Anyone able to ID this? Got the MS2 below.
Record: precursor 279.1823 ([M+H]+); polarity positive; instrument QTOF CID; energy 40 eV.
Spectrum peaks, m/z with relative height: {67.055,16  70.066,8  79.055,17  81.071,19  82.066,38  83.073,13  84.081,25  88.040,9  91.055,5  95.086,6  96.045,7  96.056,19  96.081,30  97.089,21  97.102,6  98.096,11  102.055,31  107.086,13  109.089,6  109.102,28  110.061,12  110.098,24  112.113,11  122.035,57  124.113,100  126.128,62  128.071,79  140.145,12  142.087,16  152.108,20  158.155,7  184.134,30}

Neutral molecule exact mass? 278.1743
Looking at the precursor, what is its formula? C14H23N4O2+
Fragment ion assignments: 126.128 C8H16N+, 124.113 C8H14N+, 122.035 C5H4N3O+
Give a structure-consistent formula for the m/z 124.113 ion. C8H14N+
Mass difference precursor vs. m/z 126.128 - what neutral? C6H7N3O2
From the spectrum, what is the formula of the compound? C14H22N4O2
Unsaturation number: 6
Detected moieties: methoxy; urea; pyrrolidine
Structure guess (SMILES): CCCC1(COC)CCCN1C(=O)Nc1cccnn1
Compound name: 2-(methoxymethyl)-2-propyl-N-(pyridazin-3-yl)pyrrolidine-1-carboxamide
